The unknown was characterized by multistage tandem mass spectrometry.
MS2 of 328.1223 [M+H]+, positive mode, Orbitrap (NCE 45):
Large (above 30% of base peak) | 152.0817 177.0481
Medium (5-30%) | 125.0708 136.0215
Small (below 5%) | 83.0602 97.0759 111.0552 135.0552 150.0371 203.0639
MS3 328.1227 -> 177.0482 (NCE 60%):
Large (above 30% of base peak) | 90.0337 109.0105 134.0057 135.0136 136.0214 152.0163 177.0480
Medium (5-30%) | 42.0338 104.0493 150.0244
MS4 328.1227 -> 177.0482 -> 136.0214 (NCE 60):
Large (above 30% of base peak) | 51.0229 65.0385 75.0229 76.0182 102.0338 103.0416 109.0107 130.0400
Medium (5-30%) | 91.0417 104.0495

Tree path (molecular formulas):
C16H18N5OS+ -(C7H9N3O)-> C9H9N2S+ -(C2H3N)-> C7H6NS+
Formula: C16H17N5OS
Smiles: COc1nccnc1N1CCN(c2nsc3ccccc23)CC1
Name: 3-[4-(3-methoxypyrazin-2-yl)piperazin-1-yl]-1,2-benzothiazole
